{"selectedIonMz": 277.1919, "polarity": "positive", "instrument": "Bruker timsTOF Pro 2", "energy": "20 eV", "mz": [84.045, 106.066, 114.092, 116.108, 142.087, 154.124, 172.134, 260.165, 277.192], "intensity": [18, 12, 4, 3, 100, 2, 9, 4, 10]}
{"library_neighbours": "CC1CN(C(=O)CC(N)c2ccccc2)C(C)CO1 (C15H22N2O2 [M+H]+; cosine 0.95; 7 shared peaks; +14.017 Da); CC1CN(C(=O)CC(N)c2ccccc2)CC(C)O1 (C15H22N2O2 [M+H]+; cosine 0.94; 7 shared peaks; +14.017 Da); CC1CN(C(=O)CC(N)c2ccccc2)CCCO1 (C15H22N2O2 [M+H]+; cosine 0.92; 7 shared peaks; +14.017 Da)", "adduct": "[M+H]+", "neutral_mass": "276.1838", "candidate_formulas": "C9H24N8S (+0.6 ppm), C13H25FN2O3 (-1.1 ppm), C14H29O3P (-2.9 ppm), C16H24N2O2 (+3.1 ppm), C15H29ClO2 (-3.6 ppm); 8 CHNOPSFCl formulas within 10 ppm", "formula": "C16H24N2O2", "fragments": "260.165 C16H22NO2+; 172.134 C9H18NO2+; 142.087 C7H12NO2+; 116.108 C6H14NO+; 114.092 C6H12NO+; 106.066 C7H8N+; 84.045 C4H6NO+", "groups": "amide, primary amine, benzene ring, morpholine", "smiles": "CC1CN(C(=O)C(C)C(N)c2ccccc2)C(C)CO1", "name": "3-amino-1-(2,5-dimethylmorpholin-4-yl)-2-methyl-3-phenylpropan-1-one"}
